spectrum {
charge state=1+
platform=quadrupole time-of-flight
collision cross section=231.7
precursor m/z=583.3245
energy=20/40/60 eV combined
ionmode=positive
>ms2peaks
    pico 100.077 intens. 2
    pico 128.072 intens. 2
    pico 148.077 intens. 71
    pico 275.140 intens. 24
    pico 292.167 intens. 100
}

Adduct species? [2M+H]+
Which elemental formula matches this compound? C15H21N3O3
Fragment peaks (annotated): 292.167 C15H22N3O3+; 275.140 C15H19N2O3+; 148.077 C9H10NO+
What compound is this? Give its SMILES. CC(C)(CNC(=O)C1NCCOc2ccccc21)C(N)=O
